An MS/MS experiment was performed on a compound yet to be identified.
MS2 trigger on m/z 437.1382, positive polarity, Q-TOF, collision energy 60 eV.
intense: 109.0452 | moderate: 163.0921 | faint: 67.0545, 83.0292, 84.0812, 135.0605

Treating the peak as [M+H]+ leaves a neutral of 437.1382 - 1.0073 = 436.1309 Da.
Accurate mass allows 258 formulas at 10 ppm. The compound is C21H25FN2O3S2 (+4.3 ppm, 10 rings plus double bonds).
With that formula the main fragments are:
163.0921 C11H12F+, loss of C10H14N2O3S2
109.0452 C7H6F+, loss of C14H20N2O3S2; fluorobenzyl
Output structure O=C(N1CCC(NS(=O)(=O)c2cccs2)CC1)C1(c2ccccc2F)CCCC1, formula C21H25FN2O3S2.
